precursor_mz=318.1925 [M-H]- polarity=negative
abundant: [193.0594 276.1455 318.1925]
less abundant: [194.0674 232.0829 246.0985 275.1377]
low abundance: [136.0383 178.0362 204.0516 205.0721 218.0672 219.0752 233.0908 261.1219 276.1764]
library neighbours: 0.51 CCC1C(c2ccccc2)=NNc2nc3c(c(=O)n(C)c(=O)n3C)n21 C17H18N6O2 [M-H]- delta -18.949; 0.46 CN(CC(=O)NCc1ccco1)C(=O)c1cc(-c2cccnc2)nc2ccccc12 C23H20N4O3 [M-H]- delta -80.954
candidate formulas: C11H25F4N5O (+0.8 ppm), C15H29NO6 (+0.9 ppm), C16H33NOS2 (-1.8 ppm), C16H25N5O2 (-3.3 ppm); 6 CHNOPSFCl formulas within 5 ppm
formula: C16H25N5O2
fragments: 276.1455 C13H18N5O2-; 275.1377 C13H17N5O2-; 246.0985 C11H12N5O2-; 232.0829 C10H10N5O2-; 218.0672 C9H8N5O2-; 194.0674 C7H8N5O2-; 193.0594 C7H7N5O2-
groups: imidazole; pyrimidine
smiles: CC(C)n1c(NC2CCCCC2)nc2c1c(=O)n(C)c(=O)n2C
name: 8-(cyclohexylamino)-7-isopropyl-1,3-dimethyl-3,7-dihydro-1H-purine-2,6-dione
instrument: Orbitrap ID-X
collision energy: stepped or merged NCE 20/45/60
